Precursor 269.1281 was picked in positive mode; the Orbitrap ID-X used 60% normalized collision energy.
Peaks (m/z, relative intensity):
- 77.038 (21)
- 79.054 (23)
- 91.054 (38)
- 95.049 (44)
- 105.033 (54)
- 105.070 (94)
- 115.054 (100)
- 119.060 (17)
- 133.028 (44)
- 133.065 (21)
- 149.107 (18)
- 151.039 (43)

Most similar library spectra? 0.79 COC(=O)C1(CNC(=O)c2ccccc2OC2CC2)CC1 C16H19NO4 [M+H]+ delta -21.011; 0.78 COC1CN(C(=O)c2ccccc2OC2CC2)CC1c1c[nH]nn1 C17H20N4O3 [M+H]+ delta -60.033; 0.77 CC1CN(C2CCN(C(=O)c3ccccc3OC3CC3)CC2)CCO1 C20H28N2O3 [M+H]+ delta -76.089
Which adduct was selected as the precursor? [M+H]+
Which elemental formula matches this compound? C16H16N2O2
What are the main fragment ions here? 115.054 C9H7+, 105.070 C8H9+, 105.033 C7H5O+
Substructure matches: amide; benzene ring; pyridine
Can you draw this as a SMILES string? CN(C(=O)c1ccccc1OC1CC1)c1ccccn1
